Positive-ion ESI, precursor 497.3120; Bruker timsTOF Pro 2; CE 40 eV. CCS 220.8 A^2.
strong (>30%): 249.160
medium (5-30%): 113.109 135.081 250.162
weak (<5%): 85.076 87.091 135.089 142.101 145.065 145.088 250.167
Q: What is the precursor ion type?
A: [2M+H]+
Q: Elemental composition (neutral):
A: C14H20N2O2
Q: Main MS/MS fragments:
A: 249.160 C14H21N2O2+, 145.065 C10H9O+, 135.081 C9H11O+, 113.109 C6H13N2+, 87.091 C4H11N2+
Q: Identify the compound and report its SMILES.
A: Cc1ccccc1OC(C)C(=O)N1CCNCC1
